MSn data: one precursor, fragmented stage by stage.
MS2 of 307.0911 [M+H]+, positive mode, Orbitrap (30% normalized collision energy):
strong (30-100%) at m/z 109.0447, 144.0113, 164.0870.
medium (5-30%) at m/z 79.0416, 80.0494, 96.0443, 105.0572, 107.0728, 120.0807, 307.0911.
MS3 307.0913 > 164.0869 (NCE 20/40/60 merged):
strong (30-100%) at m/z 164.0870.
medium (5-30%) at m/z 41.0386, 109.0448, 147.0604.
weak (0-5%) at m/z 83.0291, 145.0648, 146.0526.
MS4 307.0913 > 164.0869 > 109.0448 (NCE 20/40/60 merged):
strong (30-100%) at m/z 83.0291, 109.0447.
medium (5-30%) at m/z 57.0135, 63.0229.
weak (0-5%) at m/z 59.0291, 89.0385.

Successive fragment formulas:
C15H16FN2O2S+ -(C5H5NO2S)-> C10H11FN+ -(C3H5N)-> C7H6F+
Q: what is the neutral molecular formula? C15H15FN2O2S. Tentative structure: O=S(=O)(c1cccnc1)N(Cc1ccc(F)cc1)C1CC1.
